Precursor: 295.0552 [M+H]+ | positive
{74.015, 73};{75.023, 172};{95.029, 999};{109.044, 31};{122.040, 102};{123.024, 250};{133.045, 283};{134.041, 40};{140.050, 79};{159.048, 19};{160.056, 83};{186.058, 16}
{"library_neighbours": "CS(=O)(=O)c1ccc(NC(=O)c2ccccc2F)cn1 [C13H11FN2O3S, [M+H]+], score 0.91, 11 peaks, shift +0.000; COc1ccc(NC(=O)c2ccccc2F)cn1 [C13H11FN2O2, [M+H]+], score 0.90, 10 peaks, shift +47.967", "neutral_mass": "294.0474", "candidate_formulas": "C13H11FN2O3S (+1.6 ppm), C16H10N2O2S (+5.5 ppm), C15H12ClFO3 (+6.9 ppm); 67 CHNOPSFCl formulas within 10 ppm", "formula": "C13H11FN2O3S", "fragments": "123.024 C7H4FO+; 122.040 C7H5FN+; 109.044 C7H6F+; 95.029 C6H4F+; 75.023 C6H3+; 74.015 C6H2+", "smiles": "S(C)(=O)(=O)c1ccc(NC(=O)c2cccc(F)c2)cn1", "instrument": "Bruker timsTOF Pro 2", "collision_energy": "60 eV", "ccs": "168.9"}
